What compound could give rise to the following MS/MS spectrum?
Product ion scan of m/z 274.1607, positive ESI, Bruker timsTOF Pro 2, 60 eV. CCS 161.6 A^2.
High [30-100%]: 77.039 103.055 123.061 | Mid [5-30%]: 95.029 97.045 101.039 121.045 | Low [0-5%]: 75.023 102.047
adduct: [M+H-NH3]+
formula: C17H23FN2O
smiles: Cc1cc(F)ccc1CN(C)C(=O)C1CC2CC(N)C2C1
